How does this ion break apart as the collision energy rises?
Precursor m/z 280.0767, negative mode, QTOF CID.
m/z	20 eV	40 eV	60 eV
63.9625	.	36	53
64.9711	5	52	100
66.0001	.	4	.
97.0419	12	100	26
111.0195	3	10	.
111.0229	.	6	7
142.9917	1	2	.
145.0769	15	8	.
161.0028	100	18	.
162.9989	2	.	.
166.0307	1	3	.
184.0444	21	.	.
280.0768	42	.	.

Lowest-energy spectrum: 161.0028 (C4H5N2O3S-) on top. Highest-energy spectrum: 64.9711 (HO2S-) on top.
ADDUCT: [M-H]-
FRAGMENTS: 184.0444 C8H10NO2S-; 161.0028 C4H5N2O3S-; 97.0419 C4H5N2O-; 64.9711 HO2S-; 63.9625 O2S-
FORMULA: C12H15N3O3S
SMILES: c1(C)onc(N)c1S(=O)(=O)NCc1ccc(C)cc1
NAME: 3-amino-5-methyl-N-[(4-methylphenyl)methyl]-1,2-oxazole-4-sulfonamide
